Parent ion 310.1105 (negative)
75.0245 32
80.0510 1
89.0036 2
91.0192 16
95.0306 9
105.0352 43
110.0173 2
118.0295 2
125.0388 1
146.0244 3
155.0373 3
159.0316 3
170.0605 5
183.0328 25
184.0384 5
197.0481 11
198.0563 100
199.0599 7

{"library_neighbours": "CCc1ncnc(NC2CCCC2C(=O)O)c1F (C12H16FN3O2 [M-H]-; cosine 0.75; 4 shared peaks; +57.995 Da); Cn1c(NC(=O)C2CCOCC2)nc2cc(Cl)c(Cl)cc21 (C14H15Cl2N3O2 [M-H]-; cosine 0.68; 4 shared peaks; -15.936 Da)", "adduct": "[M-H]-", "candidate_formulas": "C8H18FN7O3S (+0.6 ppm), C19H13N5 (+2.2 ppm), C15H18FNO5 (+2.8 ppm), C10H21N3O6S (+8.6 ppm); 37 CHNOPSFCl formulas within 10 ppm", "formula": "C15H18FNO5", "precursor_ion": "C15H17FNO5-", "rdbe": "7", "groups": "carboxylic acid, amide, methoxy, benzene ring, pyrrolidine, aryl fluoride", "smiles": "COCC1(C(=O)O)CCN(C(=O)c2cccc(OC)c2F)C1", "instrument": "Bruker timsTOF Pro 2", "collision_energy": "60 eV", "ccs": "175.4"}
